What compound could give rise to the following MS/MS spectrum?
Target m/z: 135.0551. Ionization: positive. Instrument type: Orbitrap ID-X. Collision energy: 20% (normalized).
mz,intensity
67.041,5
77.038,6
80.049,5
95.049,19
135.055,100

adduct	[M+H-H2O]+
neutral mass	152.0586
precursor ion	C7H7N2O+
formula	C7H8N2O2
rdbe	5
groups	carboxylic acid, pyrazole
smiles	OC(=O)c1n[nH]c2c1CCC2
